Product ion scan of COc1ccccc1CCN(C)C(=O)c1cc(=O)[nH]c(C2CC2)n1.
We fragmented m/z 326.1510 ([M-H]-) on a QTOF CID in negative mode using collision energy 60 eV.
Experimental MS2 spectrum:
MZ | 65.9997 | 66.0358 | 67.0061 | 109.0415 | 133.0420 | 134.0489 | 135.0565 | 147.0559 | 192.0795 | 193.0826 | 204.0783
Abundance | 7 | 68 | 4 | 2 | 10 | 18 | 100 | 3 | 3 | 3 | 53
ion | - | C4H4N- | - | C5H5N2O- | C7H5N2O- | C7H6N2O- | C7H7N2O- | C8H7N2O- | C9H10N3O2- | - | C10H10N3O2-
